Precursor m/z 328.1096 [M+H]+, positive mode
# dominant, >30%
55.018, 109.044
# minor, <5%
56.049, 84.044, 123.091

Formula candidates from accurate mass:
C17H14FN3O3 (+1.2 ppm), C16H19ClFNO3 (-4.4 ppm), C20H13N3O2 (+4.7 ppm); 29 CHNOPSFCl formulas within 5 ppm
Elemental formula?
C17H14FN3O3
Deduce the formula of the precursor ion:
C17H15FN3O3+
Key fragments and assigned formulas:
109.044 C7H6F+; 56.049 C3H6N+; 55.018 C3H3O+
SMILES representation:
c1(F)ccc(CC(=O)N2CC(c3nc(-c4ccco4)no3)C2)cc1
Instrument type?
Orbitrap ID-X
Collision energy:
NCE 60
